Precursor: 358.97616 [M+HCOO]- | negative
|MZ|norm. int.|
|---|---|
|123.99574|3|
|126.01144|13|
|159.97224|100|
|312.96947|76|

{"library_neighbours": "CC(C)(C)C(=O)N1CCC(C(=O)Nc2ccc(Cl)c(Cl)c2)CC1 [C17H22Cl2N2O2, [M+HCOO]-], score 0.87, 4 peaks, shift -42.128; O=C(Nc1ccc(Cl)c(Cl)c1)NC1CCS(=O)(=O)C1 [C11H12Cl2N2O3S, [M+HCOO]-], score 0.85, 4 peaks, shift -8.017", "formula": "C13H9Cl3N2O", "rdbe": "9", "smiles": "O=C(Nc1ccc(Cl)cc1)Nc1ccc(Cl)c(Cl)c1", "name": "Triclocarban", "instrument": "Orbitrap ID-X", "collision_energy": "merged NCE 15/20/60"}
